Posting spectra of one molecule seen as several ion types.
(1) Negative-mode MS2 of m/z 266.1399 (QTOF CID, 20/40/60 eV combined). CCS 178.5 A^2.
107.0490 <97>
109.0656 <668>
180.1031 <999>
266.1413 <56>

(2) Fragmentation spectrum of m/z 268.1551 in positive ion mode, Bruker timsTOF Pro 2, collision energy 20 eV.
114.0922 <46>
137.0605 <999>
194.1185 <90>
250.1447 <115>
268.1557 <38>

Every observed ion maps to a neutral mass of 267.1472 from 266.1399 as [M-H]-; 267.1478 from 268.1551 as [M+H]+.
Formula	C14H21NO4
Fragments	from the [M-H]- precursor, 180.1031 C10H14NO2-, 109.0656 C7H9O-, 107.0490 C7H7O-
Smiles	CCc1cc(C)c(C(=O)N(CC)CC(C)C(=O)O)o1
